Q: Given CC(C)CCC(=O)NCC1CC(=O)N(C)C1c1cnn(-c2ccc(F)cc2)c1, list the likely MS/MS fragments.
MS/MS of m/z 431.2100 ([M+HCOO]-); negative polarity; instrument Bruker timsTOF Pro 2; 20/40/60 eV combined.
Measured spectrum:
(90.035,3) <C6H4N->
(136.040,2) <C7H6NO2->
(201.083,20) <C12H10FN2->
(213.081,3)
(243.097,2)
(255.081,2)
(258.106,52) <C14H13FN3O->
(270.104,11)
(270.112,2)
(385.205,100) <C21H26FN4O2->
(431.210,22)
